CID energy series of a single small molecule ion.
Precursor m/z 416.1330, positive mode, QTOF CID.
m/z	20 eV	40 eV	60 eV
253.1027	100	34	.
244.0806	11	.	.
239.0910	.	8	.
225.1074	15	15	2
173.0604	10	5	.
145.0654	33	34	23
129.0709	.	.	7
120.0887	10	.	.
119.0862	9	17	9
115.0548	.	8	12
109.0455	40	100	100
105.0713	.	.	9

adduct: [M+H]+
formula: C22H22FNO4S
smiles: Cc1ccc2c(CC(=O)N(Cc3ccc(F)cc3)C3CCS(=O)(=O)C3)coc2c1
